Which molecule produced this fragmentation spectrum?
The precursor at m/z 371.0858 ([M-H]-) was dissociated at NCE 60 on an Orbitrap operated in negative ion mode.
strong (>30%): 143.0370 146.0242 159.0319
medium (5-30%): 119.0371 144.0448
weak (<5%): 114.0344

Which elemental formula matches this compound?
C19H17FN2O3S
How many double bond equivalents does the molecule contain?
12
Substructure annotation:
sulfonamide; benzene ring; pyridine; aryl fluoride
What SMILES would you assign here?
Cc1cc(F)cc2c1CN(S(=O)(=O)c1ccc3[nH]c(=O)ccc3c1)CC2
